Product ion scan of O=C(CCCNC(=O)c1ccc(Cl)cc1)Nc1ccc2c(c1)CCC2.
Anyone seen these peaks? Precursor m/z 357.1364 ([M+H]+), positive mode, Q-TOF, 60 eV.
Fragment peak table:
S > 30 %: 111.000; 138.995 | M 5–30 %: 75.023; 117.070; 132.081; 134.096 | W ≤ 5 %: 74.015; 91.054; 106.065; 115.055; 160.077; 201.138; 202.122
